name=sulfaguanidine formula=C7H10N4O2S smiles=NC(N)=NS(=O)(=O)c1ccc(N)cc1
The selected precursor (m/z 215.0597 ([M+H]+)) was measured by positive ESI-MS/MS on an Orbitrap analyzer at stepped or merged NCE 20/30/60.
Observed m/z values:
43.0290:39 60.0555:670 65.0384:464 80.0493:78 92.0493:701 108.0443:426 110.0600:101 122.0019:23 156.0114:999 215.0600:322
